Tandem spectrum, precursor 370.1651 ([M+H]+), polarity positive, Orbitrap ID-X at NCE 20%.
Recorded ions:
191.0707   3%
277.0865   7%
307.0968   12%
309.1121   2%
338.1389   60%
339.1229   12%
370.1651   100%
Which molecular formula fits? C21H23NO5
Structure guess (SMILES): COc1cc2c(cc1O)C1(OC)Cc3ccc4c(c3C1N(C)CC2)OCO4
Natural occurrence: Fumaria rostellata
